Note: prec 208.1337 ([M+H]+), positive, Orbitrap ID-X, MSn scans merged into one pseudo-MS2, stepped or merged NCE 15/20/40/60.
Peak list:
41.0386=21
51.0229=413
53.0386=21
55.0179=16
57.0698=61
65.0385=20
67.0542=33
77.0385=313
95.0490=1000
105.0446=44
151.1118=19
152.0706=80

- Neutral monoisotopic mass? 207.1259
- Which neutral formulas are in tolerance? C5H17N7S (-0.9 ppm), C12H17NO2 (+2.4 ppm), C9H18FNO3 (-3.1 ppm)
- Formula: C12H17NO2
- What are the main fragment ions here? 152.0706 C8H10NO2+, 95.0490 C6H7O+, 77.0385 C6H5+, 67.0542 C5H7+, 57.0698 C4H9+
- In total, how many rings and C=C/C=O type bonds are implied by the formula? 5
- Which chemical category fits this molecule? Phenyl methylcarbamates
- What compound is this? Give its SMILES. c1cccc(C(C)CC)c1OC(=O)NC
- Compound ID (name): Fenobucarb
